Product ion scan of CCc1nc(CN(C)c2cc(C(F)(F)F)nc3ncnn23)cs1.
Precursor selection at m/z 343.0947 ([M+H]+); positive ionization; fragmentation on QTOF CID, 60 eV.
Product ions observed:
70.996:100 126.038:40[C6H8NS+] 218.065:7[C7H7F3N5+] 176.044:6 216.050:4[C7H5F3N5+] 142.021:2
